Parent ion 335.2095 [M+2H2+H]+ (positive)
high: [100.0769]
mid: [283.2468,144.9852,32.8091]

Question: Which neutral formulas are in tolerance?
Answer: C13H28ClFN2O4 (-3.8 ppm), C14H26N4O3S (-5.0 ppm), C12H22F4N4O2 (+9.2 ppm); 38 CHNOPSFCl formulas within 10 ppm
Question: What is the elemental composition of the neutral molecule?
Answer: C14H26N4O3S
Question: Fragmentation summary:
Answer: 100.0769 C5H10NO+
Question: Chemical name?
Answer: N-[(2S)-2-hydroxy-3-(piperidin-1-yl)propyl]-1,3,5-trimethyl-1H-pyrazole-4-sulfonamide
Question: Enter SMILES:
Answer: Cc1nn(C)c(C)c1S(=O)(=O)NCC(O)CN1CCCCC1
Question: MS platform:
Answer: Bruker timsTOF Pro 2
Question: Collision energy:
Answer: 60 eV
